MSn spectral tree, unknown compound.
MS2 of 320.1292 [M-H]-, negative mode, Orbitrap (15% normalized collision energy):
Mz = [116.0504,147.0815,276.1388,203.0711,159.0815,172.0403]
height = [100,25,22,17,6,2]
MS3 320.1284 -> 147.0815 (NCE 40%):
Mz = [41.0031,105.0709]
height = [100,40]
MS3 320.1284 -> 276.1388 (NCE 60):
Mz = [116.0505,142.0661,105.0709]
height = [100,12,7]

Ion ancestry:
C20H18NO3- -(C10H7NO2)-> C10H11O-
C20H18NO3- -(CO2)-> C19H18NO-
Formula	C20H19NO3
Name	Auxinole
Smiles	Cc1ccc(C(=O)CC(C(=O)O)c2c[nH]c3ccccc23)c(C)c1
